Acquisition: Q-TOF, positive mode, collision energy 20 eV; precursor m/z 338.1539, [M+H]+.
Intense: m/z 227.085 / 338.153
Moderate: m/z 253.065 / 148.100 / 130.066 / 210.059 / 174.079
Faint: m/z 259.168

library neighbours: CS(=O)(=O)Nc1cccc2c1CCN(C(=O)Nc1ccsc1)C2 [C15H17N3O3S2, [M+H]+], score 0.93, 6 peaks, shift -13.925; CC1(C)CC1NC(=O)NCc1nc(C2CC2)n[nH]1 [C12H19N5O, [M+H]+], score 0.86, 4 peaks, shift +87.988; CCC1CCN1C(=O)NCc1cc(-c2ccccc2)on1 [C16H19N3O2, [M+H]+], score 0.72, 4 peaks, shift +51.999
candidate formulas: C16H23N3O3S (+1.8 ppm), C13H21F2N3O5 (+5.0 ppm), C13H27N3O3S2 (-8.2 ppm), C13H24F5NOS (-9.6 ppm); 47 CHNOPSFCl formulas within 10 ppm
formula: C16H23N3O3S
smiles: CS(=O)(=O)Nc1cccc2c1CCN(C(=O)NCC1CCC1)C2
